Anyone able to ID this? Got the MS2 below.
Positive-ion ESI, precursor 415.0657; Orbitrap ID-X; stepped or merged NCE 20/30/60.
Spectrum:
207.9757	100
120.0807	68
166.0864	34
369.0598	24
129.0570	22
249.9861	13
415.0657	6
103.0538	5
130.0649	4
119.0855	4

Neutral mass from [M+H]+: 415.0657 - 1.0073 = 414.0584 Da.
Allowing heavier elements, C20H19BrN2O3 fits at +1.3 ppm (RDBE 12).
Fragment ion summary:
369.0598 C19H18BrN2O+, loss of formic acid (or H2O + CO) (CH2O2)
249.9861 C11H9BrNO+, loss of C9H11NO2
207.9757 C9H7BrN+, loss of C11H13NO3
166.0864 C9H12NO2+, loss of C11H8BrNO
129.0570 C9H7N+, loss of C11H13BrNO3
120.0807 C8H10N+, loss of C12H10BrNO3; phenylalanine immonium
103.0538 C8H7+, loss of C12H13BrN2O3
Here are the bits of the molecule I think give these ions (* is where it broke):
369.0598 *C(Cc1ccccc1)NC(=O)CCn1ccc2c(Br)cccc21
249.9861 *C(=O)CCn1ccc2c(Br)cccc21
207.9757 *Cn1ccc2c(Br)cccc21
166.0864 *NC(Cc1ccccc1)C(=O)O
What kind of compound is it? Amino acids, peptides, and analogues
The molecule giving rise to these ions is O=C(CCn1ccc2c(Br)cccc21)NC(Cc1ccccc1)C(=O)O (C20H19BrN2O3).
